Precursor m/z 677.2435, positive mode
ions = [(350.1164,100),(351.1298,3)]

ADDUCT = [2M+Na]+
FORMULA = C19H18FNO3
FRAGMENTS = 350.1164 C19H18FNNaO3+
INSTRUMENT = Bruker timsTOF Pro 2
COLLISION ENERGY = 20 eV
CCS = 251.8
